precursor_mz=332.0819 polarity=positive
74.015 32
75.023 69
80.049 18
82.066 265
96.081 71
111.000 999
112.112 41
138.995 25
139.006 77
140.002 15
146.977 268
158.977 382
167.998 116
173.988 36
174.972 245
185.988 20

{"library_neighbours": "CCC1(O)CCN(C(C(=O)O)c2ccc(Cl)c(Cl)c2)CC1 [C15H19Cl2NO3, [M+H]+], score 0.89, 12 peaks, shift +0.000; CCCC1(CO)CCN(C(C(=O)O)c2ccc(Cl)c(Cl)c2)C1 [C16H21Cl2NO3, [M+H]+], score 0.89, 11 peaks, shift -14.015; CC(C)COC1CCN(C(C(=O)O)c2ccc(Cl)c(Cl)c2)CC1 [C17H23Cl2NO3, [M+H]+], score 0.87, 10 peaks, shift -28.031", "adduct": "[M+H]+", "formula": "C15H19Cl2NO3", "smiles": "CCC1(O)CCN(C(C(=O)O)c2cccc(Cl)c2Cl)CC1", "instrument": "Bruker timsTOF Pro 2", "collision_energy": "60 eV", "ccs": "171.8"}
